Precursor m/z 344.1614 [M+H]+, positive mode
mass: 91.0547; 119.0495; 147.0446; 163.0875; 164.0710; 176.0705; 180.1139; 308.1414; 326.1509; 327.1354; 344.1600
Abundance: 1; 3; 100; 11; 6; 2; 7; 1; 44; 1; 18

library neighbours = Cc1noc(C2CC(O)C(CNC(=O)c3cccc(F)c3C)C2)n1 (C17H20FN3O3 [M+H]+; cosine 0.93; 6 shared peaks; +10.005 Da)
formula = C18H21N3O4
fragments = 326.1509 C18H20N3O3+; 180.1139 C9H14N3O+; 164.0710 C9H10NO2+; 163.0875 C9H11N2O+; 147.0446 C9H7O2+; 119.0495 C8H7O+
smiles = Cc1noc(C2CC(O)C(CNC(=O)c3ccc4c(c3)COC4)C2)n1
instrument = Bruker timsTOF Pro 2
collision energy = 20 eV
ccs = 188.9
